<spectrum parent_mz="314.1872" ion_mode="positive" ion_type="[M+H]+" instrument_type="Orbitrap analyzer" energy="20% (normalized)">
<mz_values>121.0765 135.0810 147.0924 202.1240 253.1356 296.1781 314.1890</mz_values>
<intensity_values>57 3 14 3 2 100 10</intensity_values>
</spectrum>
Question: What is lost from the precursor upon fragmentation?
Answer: H2O (water) to 296.1781
Question: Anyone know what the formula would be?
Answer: C18H23N3O2
Question: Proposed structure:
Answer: COc1ccc(C(O)CN2CCN(c3ccccn3)CC2)cc1
Question: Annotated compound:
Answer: 1-(4-METHOXYPHENYL)-2-[4-(PYRIDIN-2-YL)PIPERAZIN-1-YL]ETHAN-1-OL
